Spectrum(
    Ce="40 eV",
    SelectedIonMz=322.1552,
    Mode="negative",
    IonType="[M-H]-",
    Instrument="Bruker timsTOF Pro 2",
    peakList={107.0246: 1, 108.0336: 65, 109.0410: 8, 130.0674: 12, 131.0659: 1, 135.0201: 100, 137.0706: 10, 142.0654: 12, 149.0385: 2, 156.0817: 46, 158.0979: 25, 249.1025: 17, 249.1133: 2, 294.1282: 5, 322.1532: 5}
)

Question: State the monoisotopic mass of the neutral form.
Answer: 323.1634
Question: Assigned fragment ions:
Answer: 158.0979 C11H12N-; 156.0817 C11H10N-; 142.0654 C10H8N-; 137.0706 C7H9N2O-; 135.0201 C6H3N2O2-; 130.0674 C9H8N-; 109.0410 C5H5N2O-; 108.0336 C5H4N2O-
Question: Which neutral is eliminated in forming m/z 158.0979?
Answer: C8H8N2O2
Question: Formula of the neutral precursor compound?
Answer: C19H21N3O2
Question: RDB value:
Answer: 11
Question: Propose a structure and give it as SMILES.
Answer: N(C(=O)CCc1cn(C)c2ccccc12)c1ccc(=O)n(CC)c1
Question: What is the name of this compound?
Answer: N-(1-ethyl-6-oxo-1,6-dihydropyridin-3-yl)-3-(1-methyl-1H-indol-3-yl)propanamide
